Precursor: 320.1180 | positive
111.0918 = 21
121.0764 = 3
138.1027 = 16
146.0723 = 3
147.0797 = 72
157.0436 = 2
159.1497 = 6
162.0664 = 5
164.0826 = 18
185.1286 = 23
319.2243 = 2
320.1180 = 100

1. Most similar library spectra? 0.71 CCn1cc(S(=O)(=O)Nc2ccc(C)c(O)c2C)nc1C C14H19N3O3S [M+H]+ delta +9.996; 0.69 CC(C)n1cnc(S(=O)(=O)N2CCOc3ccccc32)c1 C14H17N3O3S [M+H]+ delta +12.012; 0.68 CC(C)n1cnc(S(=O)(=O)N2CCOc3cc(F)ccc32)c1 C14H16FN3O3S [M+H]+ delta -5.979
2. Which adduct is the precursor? [M+H]+
3. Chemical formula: C14H17N5O2S
4. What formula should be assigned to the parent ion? C14H18N5O2S+
5. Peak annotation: 111.0918 C6H11N2+
6. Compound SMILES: CCn1cc(S(=O)(=O)Nc2ccc3[nH]c(C)nc3c2)nc1C
7. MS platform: Bruker timsTOF Pro 2
8. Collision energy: 20 eV
9. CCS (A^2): 181.9
